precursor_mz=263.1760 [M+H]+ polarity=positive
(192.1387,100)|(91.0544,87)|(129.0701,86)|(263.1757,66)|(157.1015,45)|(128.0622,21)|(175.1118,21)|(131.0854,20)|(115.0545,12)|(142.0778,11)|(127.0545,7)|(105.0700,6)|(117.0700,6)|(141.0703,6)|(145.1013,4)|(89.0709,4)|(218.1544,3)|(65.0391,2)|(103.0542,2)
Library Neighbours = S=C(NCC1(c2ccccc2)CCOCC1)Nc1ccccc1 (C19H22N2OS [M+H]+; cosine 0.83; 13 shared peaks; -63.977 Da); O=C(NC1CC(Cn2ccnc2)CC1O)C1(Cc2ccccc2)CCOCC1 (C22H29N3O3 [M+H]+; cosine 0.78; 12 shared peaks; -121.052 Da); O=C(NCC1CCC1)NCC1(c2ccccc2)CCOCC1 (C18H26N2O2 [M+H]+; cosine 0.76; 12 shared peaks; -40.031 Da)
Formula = C15H22N2O2
Fragments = 192.1387 C12H18NO+; 157.1015 C12H13+; 129.0701 C10H9+; 128.0622 C10H8+; 91.0544 C7H7+
Smiles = CC(N)C(=O)NCC1(c2ccccc2)CCOCC1
Instrument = Bruker timsTOF Pro 2
Collision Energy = stepped 20/40/60 eV
Ccs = 165.5
